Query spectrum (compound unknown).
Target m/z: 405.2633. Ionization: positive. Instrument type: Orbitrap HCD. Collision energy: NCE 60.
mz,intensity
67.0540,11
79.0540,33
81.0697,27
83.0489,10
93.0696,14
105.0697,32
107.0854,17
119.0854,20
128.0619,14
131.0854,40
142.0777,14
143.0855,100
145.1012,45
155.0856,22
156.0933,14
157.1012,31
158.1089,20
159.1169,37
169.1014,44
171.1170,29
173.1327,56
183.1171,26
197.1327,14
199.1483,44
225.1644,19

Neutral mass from [M+H]+: 405.2633 - 1.0073 = 404.2560 Da.
Elemental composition C24H36O5 (-0.6 ppm, RDBE 7), picked from 18 formulas within 5 ppm.
Fragment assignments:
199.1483 C15H19+, loss of C9H18O5
173.1327 C13H17+, loss of C11H20O5
169.1014 C13H13+, loss of C11H24O5
145.1012 C11H13+, loss of C13H24O5
143.0855 C11H11+, loss of C13H26O5
Which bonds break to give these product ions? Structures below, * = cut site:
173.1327 *CC1C(C)C=CC2=CC(C)CC(*)C21
Record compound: lovastatin [C24H36O5] CCC(C)C(=O)OC1CC(C)C=C2C=CC(C)C(CCC3CC(O)CC(=O)O3)C21
NP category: Polyketides; Cyclic polyketides
